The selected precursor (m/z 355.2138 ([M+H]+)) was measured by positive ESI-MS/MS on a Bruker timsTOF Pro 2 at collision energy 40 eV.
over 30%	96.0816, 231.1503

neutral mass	354.2056
formula	C20H26N4O2
groups	amide, tertiary amine, benzene ring, piperidine
smiles	CN(C(=O)CN1CCCCC1c1nnc(C2CCC2)o1)c1ccccc1
